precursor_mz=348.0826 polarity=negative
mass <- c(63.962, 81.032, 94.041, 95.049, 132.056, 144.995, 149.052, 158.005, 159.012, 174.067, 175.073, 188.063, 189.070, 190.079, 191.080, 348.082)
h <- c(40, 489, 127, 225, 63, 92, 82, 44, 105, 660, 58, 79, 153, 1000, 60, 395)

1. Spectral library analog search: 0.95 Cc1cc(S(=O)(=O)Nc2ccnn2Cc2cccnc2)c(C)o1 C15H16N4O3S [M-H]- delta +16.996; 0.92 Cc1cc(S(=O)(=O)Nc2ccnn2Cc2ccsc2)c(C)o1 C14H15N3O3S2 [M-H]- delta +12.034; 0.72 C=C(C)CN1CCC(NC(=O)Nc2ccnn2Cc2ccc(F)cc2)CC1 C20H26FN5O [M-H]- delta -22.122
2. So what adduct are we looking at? [M-H]-
3. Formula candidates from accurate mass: C16H16FN3O3S (+0.7 ppm), C16H14ClF2N5 (-2.0 ppm), C10H17Cl2N9O (-9.8 ppm); 96 CHNOPSFCl formulas within 10 ppm
4. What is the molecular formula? C16H16FN3O3S
5. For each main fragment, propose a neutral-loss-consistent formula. 190.079 C10H9FN3-, 159.012 C6H7O3S-, 144.995 C5H5O3S-, 95.049 C6H7O-, 94.041 C4H4N3-
6. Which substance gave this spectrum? N-{1-[(4-fluorophenyl)methyl]-1H-pyrazol-5-yl}-2,5-dimethylfuran-3-sulfonamide
7. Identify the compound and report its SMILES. Cc1cc(S(=O)(=O)Nc2ccnn2Cc2ccc(F)cc2)c(C)o1
8. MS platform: Bruker timsTOF Pro 2
9. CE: 40 eV
10. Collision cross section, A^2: 186.7
